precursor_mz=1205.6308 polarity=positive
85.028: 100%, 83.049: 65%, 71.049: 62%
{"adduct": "[M+H]+", "formula": "C59H96O25", "fragments": "85.028 C4H5O2+, 83.049 C5H7O+, 71.049 C4H7O+", "class": "Prenol lipids", "smiles": "CC1OC(OC2C(OC3CCC4(C)C(CCC5(C)C4CCC4C6C(C(=C)C)CCC6(C(=O)OC6OC(COC7OC(CO)C(OC8OC(C)C(O)C(O)C8O)C(O)C7O)C(O)C(O)C6O)CCC45C)C3(C)C)OCC(O)C2O)C(O)C(O)C1O", "name": "Cussosaponin C", "main_family": "Ranunculaceae", "instrument": "Orbitrap ID-X", "collision_energy": "NCE 60"}
